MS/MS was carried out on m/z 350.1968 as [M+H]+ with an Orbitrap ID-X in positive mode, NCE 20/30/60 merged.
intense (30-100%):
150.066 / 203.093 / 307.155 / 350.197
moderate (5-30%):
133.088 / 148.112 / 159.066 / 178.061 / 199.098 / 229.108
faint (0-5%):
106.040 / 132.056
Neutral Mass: 349.1903
Formula: C20H23N5O
Smiles: Cc1ccc(C)c(N2CCN(C(=O)c3cc(C)n4nccc4n3)CC2)c1
Name: 1-(2,5-DIMETHYLPHENYL)-4-{7-METHYLPYRAZOLO[1,5-A]PYRIMIDINE-5-CARBONYL}PIPERAZINE
